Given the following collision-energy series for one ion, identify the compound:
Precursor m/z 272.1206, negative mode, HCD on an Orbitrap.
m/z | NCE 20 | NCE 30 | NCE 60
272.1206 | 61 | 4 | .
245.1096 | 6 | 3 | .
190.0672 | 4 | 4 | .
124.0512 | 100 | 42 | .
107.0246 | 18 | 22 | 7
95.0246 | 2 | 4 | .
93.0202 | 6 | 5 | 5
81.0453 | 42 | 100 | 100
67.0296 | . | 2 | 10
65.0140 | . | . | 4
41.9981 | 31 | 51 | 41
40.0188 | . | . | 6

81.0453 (C4H5N2-) becomes the base peak at high energy, while 124.0512 (C5H6N3O-) holds that role at low energy.
ADDUCT	[M-H]-
FORMULA	C15H16FN3O
SMILES	CC1(c2ccc(F)cc2)CC1NC(=O)Cc1ccn[nH]1
NAME	N-[2-(4-fluorophenyl)-2-methylcyclopropyl]-2-(1H-pyrazol-5-yl)acetamide
